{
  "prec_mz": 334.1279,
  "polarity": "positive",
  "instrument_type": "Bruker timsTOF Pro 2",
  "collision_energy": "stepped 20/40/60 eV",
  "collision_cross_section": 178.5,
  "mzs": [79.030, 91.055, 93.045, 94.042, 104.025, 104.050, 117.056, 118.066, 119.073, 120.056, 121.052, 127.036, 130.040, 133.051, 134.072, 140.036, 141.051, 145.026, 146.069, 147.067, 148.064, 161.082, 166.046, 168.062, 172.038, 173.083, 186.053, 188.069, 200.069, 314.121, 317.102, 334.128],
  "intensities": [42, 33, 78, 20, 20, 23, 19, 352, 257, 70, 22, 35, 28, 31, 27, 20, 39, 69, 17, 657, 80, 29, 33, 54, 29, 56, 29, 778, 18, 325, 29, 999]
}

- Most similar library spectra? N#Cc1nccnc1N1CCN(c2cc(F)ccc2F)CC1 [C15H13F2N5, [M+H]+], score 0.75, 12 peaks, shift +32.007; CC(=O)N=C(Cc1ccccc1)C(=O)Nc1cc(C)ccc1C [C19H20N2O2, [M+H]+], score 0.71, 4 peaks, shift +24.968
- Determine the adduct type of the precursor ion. [M+H]+
- Formula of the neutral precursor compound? C16H14F3N5
- Determine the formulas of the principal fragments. 188.069 C9H9F3N+; 147.067 C7H7N4+; 118.066 C8H8N+
- Candidate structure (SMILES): N#Cc1nccnc1N1CCN(c2ccc(C(F)(F)F)cc2)CC1
